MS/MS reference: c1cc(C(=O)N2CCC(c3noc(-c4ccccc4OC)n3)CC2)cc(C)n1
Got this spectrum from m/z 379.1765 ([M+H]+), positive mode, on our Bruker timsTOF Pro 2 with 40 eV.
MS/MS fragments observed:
# +++ (30-100%)
94.065 [C6H8N+] 120.045 [C7H6NO+] 135.045 379.177 [C21H23N4O3+]
# ++ (5-30%)
82.065 [C5H8N+] 92.050 [C6H6N+] 93.057 [C6H7N+] 149.071 [C8H9N2O+] 203.118 [C12H15N2O+] 230.129 [C13H16N3O+] 246.124 [C13H16N3O2+] 364.154 [C20H20N4O3+]
CCS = 198.1
